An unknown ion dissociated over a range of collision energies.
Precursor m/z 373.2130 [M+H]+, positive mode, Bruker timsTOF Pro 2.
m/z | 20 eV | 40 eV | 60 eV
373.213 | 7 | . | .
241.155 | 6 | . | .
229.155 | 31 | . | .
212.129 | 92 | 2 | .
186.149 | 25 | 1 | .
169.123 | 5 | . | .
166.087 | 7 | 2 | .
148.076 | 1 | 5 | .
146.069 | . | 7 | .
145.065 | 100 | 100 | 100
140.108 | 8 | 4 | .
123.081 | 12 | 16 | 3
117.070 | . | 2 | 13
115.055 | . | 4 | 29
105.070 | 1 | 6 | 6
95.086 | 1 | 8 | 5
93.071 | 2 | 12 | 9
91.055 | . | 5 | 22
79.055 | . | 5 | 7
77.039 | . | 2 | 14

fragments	229.155 C11H21N2O3+; 212.129 C11H18NO3+; 186.149 C10H20NO2+; 145.065 C10H9O+; 123.081 C8H11O+; 117.070 C9H9+; 115.055 C9H7+; 93.071 C7H9+
formula	C21H28N2O4
smiles	CCOC1CC(NC(=O)NCc2c(C)oc3ccccc23)C12CCOCC2
